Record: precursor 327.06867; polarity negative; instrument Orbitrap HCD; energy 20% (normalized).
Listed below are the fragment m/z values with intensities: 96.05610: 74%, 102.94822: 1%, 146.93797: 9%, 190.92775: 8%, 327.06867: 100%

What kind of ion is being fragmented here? [M-H]-. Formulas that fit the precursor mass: C13H17ClN4O2S (-0.4 ppm), C7H16ClF3N4O5 (-0.6 ppm), C18H16O4S (-3.0 ppm), C12H15F3O7 (-3.2 ppm), C10H14F6O5 (+4.3 ppm); 46 CHNOPSFCl formulas within 5 ppm. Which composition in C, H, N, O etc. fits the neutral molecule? C13H17ClN4O2S. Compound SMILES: Cc1nc(C)n(C(C)CNS(=O)(=O)c2ccc(Cl)cc2)n1.
